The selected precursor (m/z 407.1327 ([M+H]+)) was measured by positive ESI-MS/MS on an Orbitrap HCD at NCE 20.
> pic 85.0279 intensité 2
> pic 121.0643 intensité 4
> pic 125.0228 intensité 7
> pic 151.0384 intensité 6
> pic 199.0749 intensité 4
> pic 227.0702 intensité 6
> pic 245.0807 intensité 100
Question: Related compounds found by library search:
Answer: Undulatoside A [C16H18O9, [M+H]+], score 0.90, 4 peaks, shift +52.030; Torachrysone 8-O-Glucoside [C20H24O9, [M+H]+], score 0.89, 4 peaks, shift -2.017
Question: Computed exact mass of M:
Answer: 406.1264
Question: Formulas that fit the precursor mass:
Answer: C20H22O9 (-2.4 ppm), C15H25F3O7S (-4.6 ppm), C11H16F2N10O5 (-4.7 ppm); 91 CHNOPSFCl formulas within 5 ppm
Question: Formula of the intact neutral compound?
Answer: C20H22O9
Question: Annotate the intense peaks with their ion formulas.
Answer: 245.0807 C14H13O4+; 227.0702 C14H11O3+; 125.0228 C6H5O3+
Question: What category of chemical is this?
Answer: Stilbene glycosides
Question: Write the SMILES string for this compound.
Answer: OCC1OC(Oc2c(O)cc(O)cc2C=Cc2ccc(O)cc2)C(O)C(O)C1O
Question: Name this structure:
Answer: tetrahydroxyl diphenylethylene-2-o-glucoside
